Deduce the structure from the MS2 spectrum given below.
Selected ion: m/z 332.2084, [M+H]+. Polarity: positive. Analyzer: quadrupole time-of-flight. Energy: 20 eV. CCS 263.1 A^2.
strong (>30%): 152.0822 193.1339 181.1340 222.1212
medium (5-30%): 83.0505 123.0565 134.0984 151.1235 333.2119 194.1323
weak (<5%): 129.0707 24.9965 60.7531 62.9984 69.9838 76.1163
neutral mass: 331.2008
precursor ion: C17H26N5O2+
fragments: 193.1339 C11H17N2O+, 181.1340 C10H17N2O+, 152.0822 C7H10N3O+, 151.1235 C9H15N2+, 134.0984 C9H12N+, 123.0565 C6H7N2O+, 83.0505 C5H7O+
formula: C17H25N5O2
rdbe: 8
groups: amide, pyrazole
smiles: [nH]1nc(CC)cc1C(=O)NCC1CCOC1c1c(C)nn(C)c1C
